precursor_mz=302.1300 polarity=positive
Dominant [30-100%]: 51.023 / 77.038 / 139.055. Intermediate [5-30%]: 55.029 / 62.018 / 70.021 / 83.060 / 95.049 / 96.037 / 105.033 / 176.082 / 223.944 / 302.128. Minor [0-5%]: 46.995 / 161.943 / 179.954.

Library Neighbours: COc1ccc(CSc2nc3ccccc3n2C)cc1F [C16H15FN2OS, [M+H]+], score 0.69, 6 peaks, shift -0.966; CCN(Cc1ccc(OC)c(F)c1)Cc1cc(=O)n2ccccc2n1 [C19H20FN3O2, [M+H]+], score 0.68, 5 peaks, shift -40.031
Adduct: [M+H]+
Neutral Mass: 301.1227
Formula: C16H16FN3O2
Smiles: CCc1noc(-c2cccn2Cc2ccc(OC)c(F)c2)n1
Name: 3-ETHYL-5-{1-[(3-FLUORO-4-METHOXYPHENYL)METHYL]-1H-PYRROL-2-YL}-1,2,4-OXADIAZOLE
Instrument: Orbitrap ID-X, MSn scans merged into one pseudo-MS2
Collision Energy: merged NCE 20/30/40/60
